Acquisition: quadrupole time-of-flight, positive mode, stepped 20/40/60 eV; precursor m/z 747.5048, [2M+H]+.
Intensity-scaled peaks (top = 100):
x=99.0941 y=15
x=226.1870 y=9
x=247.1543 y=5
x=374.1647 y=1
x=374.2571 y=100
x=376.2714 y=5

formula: C20H31N5O2
smiles: N(C(=O)CN1CCN(C(=O)C2CCc3cn[nH]c3C2)CC1)C1CCCCC1
